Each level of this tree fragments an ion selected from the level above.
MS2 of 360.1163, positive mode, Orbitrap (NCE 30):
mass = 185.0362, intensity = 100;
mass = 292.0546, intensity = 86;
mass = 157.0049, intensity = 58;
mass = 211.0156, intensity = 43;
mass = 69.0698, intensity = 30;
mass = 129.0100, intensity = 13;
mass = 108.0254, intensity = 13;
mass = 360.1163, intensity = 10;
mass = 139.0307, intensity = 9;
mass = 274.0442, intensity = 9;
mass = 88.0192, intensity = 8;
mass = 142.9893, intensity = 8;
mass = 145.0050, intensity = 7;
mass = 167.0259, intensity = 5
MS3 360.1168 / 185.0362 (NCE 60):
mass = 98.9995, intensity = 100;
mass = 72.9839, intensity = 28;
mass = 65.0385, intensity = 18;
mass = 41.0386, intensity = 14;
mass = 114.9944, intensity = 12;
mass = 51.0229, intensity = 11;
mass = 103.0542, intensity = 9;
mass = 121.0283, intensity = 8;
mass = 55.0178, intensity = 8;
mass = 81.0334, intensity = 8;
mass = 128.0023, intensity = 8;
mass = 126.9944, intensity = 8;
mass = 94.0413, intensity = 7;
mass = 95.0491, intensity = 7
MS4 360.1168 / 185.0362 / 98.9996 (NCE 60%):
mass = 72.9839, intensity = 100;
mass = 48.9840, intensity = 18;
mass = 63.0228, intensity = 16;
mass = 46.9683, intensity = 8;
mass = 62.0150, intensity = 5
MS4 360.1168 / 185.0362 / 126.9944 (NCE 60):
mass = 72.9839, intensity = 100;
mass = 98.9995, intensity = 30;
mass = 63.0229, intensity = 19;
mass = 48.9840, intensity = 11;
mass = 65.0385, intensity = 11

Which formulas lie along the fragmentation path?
C17H21ClF2NO3+, minus C8H11F2NO gives C9H10ClO2+, minus C4H6O2 gives C5H4Cl+
C17H21ClF2NO3+, minus C8H11F2NO gives C9H10ClO2+, minus C3H6O gives C6H4ClO+
{"adduct": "[M+H]+", "formula": "C17H20ClF2NO3", "smiles": "O=C(c1cc(Cl)c2c(c1)OCCCO2)N(CC(F)F)CC1CCC1"}
